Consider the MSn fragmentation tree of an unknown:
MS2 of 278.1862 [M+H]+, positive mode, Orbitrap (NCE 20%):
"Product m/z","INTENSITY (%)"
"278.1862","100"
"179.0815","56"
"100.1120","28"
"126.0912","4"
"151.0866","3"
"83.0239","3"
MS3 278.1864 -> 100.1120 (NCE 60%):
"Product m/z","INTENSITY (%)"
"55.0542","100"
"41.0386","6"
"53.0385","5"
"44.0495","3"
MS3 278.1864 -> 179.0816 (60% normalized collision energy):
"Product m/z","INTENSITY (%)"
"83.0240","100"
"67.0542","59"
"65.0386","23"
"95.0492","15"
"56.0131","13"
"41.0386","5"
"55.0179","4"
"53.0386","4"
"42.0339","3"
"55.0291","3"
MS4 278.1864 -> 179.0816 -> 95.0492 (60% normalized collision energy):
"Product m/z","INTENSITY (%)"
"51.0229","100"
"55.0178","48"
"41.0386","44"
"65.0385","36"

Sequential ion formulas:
C15H24N3O2+ -(C9H10N2O2)-> C6H14N+
C15H24N3O2+ -(C6H13N)-> C9H11N2O2+ -(C3H4N2O)-> C6H7O+
formula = C15H23N3O2
smiles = C1(c2nc(C)no2)C(C(=O)N2CCCCCC2)C1(C)C
